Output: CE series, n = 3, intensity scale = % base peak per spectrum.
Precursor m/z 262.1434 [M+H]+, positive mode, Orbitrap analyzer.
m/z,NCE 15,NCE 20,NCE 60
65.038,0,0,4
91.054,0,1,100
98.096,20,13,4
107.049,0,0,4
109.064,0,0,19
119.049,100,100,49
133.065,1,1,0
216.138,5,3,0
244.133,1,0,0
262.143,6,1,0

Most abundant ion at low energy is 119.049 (C8H7O+); at high energy it is 91.054 (C7H7+).
formula: C15H19NO3
name: 1-(2-methylbenzamido)cyclohexane-1-carboxylic acid
smiles: c1(C(=O)NC2(C(=O)O)CCCCC2)ccccc1C
